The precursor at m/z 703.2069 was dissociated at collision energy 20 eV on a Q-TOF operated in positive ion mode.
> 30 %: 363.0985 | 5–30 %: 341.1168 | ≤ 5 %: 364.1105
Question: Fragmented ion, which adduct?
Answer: [2M+Na]+
Question: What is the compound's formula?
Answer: C15H20N2O5S
Question: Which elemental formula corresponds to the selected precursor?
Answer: C30H40N4NaO10S2+
Question: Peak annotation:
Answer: 363.0985 C15H20N2NaO5S+
